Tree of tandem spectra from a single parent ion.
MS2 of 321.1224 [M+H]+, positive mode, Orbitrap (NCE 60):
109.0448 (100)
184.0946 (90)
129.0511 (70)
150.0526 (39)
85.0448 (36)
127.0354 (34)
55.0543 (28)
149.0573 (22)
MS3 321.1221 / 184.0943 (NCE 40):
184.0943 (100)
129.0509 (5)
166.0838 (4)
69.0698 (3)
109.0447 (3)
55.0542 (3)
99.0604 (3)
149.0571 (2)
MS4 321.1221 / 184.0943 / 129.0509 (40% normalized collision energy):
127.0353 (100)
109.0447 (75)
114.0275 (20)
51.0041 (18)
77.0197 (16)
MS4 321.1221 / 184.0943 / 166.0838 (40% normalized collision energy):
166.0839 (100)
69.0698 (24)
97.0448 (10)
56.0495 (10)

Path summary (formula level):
C14H17F4N2O2+, minus C7H4FNO gives C7H13F3NO+, minus FH6NO gives C7H7F2+
C14H17F4N2O2+, minus C7H4FNO gives C7H13F3NO+, minus H2O gives C7H11F3N+
{"formula": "C14H16F4N2O2", "smiles": "O=C(Nc1cccc(F)c1)N1CCC(C(O)C(F)(F)F)CC1"}
